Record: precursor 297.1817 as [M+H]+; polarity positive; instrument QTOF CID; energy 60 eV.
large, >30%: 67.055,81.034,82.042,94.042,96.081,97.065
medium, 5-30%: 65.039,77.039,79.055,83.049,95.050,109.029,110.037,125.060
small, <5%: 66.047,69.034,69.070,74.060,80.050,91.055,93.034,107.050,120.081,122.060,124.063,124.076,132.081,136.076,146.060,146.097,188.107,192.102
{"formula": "C15H24N2O4", "smiles": "CNC(=O)CC1(O)CCCN(Cc2ccc(COC)o2)C1"}
